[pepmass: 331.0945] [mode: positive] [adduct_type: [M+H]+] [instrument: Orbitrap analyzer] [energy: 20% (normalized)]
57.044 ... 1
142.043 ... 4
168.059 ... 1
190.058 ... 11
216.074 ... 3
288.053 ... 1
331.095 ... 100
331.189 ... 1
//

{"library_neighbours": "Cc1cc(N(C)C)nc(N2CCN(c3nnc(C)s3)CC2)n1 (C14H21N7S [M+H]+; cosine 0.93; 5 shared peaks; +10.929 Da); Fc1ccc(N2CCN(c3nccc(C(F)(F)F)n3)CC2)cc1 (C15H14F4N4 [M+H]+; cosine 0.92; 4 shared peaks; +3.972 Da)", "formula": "C12H13F3N6S", "rdbe": "8", "smiles": "Cc1nnc(N2CCN(c3cc(C(F)(F)F)ncn3)CC2)s1"}
